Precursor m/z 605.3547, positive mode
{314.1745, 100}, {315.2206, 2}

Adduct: [2M+Na]+
Formula: C17H25NO3
Instrument: Bruker timsTOF Pro 2
Collision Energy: 20 eV
Ccs: 239.0
